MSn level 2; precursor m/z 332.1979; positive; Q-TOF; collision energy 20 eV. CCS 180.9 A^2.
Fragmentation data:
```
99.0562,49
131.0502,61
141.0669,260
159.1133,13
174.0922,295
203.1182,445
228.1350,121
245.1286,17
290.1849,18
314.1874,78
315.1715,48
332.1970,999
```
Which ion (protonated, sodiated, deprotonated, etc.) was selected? [M+H]+
What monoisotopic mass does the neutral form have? 331.1896
Annotate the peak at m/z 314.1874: C18H24N3O2+
What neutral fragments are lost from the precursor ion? H2O (water) to 314.1874
Predicted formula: C18H25N3O3
RDBE: 8
Annotated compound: 1-[3-(morpholin-4-yl)-3-oxopropyl]-7-phenyl-1,4-diazepan-5-one
2D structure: C(=O)(CCN1CCNC(=O)CC1c1ccccc1)N1CCOCC1
